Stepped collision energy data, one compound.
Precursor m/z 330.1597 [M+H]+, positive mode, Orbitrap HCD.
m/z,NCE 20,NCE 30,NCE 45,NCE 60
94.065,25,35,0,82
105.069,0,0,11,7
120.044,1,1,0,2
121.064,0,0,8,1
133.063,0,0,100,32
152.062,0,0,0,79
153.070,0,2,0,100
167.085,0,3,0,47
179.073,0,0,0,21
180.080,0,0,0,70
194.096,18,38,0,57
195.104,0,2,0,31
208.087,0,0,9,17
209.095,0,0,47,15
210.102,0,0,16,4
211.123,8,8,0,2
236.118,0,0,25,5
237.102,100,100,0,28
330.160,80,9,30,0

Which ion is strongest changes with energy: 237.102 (C15H13N2O+) at the low end, 153.070 (C12H9+) at the high end.
Q: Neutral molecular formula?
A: C21H19N3O
Q: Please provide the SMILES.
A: CC(=NNC(=O)Nc1ccccc1)c1ccc(-c2ccccc2)cc1
